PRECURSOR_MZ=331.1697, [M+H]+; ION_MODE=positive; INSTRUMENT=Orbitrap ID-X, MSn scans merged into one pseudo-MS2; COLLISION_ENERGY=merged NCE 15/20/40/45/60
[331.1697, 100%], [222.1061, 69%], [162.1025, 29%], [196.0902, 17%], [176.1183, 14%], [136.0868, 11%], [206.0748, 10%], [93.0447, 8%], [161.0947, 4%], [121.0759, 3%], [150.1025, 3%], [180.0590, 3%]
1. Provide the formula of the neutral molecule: C16H22N6S
2. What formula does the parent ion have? C16H23N6S+
3. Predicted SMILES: Cc1nccc(N2CCN(c3cc(CC)nc(SC)n3)CC2)n1
